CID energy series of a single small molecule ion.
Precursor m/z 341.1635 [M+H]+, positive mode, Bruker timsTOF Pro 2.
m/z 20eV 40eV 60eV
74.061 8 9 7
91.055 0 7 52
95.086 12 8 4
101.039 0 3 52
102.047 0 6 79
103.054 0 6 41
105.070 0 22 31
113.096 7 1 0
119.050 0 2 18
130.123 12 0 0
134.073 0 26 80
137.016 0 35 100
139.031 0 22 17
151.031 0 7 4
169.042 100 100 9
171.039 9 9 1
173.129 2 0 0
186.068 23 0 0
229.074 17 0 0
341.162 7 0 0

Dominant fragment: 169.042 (C9H10ClO+) at low energy, 137.016 (C8H6Cl+) at high energy.
Annotated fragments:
229.074 C10H14ClN2O2+; 186.068 C9H13ClNO+; 169.042 C9H10ClO+; 139.031 C8H8Cl+; 137.016 C8H6Cl+; 130.123 C7H16NO+; 119.050 C8H7O+; 105.070 C8H9+
What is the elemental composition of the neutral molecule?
C17H25ClN2O3
Enter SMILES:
COCC(NC(=O)NC1CCOC(C)(C)C1)c1ccc(Cl)cc1
